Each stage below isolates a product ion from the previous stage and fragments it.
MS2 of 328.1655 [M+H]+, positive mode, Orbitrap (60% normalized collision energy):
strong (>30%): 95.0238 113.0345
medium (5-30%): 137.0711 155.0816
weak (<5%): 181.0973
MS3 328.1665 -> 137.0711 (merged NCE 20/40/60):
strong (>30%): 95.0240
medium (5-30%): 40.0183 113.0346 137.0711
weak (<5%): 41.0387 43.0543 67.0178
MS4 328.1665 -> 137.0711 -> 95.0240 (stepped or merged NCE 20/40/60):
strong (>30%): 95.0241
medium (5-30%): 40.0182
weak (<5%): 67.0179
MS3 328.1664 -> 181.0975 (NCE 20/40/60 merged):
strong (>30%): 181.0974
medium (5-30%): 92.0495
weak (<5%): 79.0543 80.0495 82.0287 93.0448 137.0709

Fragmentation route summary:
C18H22N3O3+ -(C11H13NO2)-> C7H9N2O+ -(C3H6)-> C4H3N2O+
- Empirical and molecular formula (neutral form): C18H21N3O3
- Putative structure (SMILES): CC(C)n1ccc(C(=O)N2CC(C(=O)O)C(c3ccccc3)C2)n1
